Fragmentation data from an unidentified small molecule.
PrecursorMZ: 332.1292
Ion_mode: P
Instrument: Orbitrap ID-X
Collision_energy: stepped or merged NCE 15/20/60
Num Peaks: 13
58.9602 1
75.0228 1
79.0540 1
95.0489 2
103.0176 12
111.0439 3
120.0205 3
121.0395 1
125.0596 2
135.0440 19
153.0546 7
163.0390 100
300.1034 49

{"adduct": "[M+H]+", "formula": "C18H18FNO4", "smiles": "c1ccc(F)cc1C(CNC(=O)c1ccc(C(=O)OC)cc1)OC"}
